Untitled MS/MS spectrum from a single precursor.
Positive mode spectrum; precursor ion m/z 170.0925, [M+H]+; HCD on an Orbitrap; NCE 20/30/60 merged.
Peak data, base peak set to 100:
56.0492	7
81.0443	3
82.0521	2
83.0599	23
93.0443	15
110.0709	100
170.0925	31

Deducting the [M+H]+ adduct from the precursor gives 170.0925 - 1.0073 = 169.0852 Da.
A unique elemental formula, C7H11N3O2, is obtained at 5 ppm (+0.6 ppm; RDBE 4).
Fragment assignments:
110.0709 C5H8N3+, loss of C2H4O2; histidine immonium
93.0443 C5H5N2+, loss of C2H7NO2
83.0599 C4H7N2+, loss of C3H5NO2
56.0492 C3H6N+, loss of C4H6N2O2
Matched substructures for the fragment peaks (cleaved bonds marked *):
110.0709 *C(N)Cc1cnc[nH]1
93.0443 *C(*)Cc1cnc[nH]1
83.0599 *Cc1cnc[nH]1
The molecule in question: Histidine methyl ester (C7H11N3O2), SMILES COC(=O)C(N)Cc1cnc[nH]1.
Identify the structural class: Organic acids and derivatives > Carboxylic acids and derivatives
